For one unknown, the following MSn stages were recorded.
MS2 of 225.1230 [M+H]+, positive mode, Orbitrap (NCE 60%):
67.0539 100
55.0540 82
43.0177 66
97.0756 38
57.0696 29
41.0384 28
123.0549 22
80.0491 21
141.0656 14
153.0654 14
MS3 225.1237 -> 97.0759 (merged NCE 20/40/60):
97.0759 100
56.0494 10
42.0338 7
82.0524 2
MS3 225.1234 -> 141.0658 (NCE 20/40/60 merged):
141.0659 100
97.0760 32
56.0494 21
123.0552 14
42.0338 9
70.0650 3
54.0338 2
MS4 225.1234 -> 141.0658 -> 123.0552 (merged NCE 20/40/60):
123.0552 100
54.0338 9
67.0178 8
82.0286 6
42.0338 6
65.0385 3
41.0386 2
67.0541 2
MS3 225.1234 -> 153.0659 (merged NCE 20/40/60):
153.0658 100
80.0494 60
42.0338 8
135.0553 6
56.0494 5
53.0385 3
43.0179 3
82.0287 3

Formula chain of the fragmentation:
C11H17N2O3+ -(C6H8O3)-> C5H9N2+
C11H17N2O3+ -(C5H8O)-> C6H9N2O2+ -(H2O)-> C6H7N2O+
C11H17N2O3+ -(C4H8O)-> C7H9N2O2+
What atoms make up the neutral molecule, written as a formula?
C11H16N2O3
What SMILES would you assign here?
c1(C(=O)O)c(C)nn(C2CCOCC2)c1C
